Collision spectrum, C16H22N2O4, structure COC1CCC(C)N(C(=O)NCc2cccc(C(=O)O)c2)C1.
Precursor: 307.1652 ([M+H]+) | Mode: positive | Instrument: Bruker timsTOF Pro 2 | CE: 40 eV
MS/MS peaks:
TALL: 98.097 [C6H12N+]
MEDIUM: 81.070 [C6H9+] / 130.123 [C7H16NO+] / 135.044 [C8H7O2+]
SHORT: 100.040 [C4H6NO2+] / 70.065 [C4H8N+] / 88.040 / 79.055 [C6H7+]
CCS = 167.8
